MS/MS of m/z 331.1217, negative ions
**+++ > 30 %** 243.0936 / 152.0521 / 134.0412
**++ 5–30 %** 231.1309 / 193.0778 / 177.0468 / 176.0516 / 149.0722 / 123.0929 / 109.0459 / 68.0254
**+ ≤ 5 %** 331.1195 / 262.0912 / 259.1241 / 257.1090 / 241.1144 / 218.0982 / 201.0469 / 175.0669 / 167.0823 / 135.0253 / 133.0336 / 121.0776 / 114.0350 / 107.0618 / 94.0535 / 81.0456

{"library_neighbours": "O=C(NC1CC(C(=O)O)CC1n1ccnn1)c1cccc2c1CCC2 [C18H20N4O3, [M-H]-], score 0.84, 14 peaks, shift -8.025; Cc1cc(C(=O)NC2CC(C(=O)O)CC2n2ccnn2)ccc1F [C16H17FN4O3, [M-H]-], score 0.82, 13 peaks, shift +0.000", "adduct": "[M-H]-", "neutral_mass": "332.1285", "candidate_formulas": "C15H24O6S (-1.2 ppm), C16H17FN4O3 (+1.5 ppm), C11H26ClFN4S2 (+5.5 ppm), C16H20ClF3N2 (+6.8 ppm), C13H21FN4O3S (-8.6 ppm); 65 CHNOPSFCl formulas within 10 ppm", "formula": "C16H17FN4O3", "precursor_ion": "C16H16FN4O3-", "fragments": "176.0516 C10H7FNO-; 152.0521 C8H7FNO-; 134.0412 C8H5FN-; 109.0459 C7H6F-; 68.0254 C2H2N3-", "smiles": "Cc1cc(F)ccc1C(=O)NC1CC(C(=O)O)CC1n1ccnn1", "instrument": "Bruker timsTOF Pro 2", "collision_energy": "40 eV", "ccs": "175.1"}
